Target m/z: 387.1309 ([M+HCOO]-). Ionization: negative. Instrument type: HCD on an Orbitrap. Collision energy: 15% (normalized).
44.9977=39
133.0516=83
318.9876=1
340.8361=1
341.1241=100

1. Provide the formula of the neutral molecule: C17H18N4O4
2. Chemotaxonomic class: Nucleosides, nucleotides, and analogues / Pyrrolopyrimidine nucleosides and nucleotides
3. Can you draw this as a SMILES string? Nc1ncnc2c1ccn2C1OC(C(O)c2ccccc2)C(O)C1O
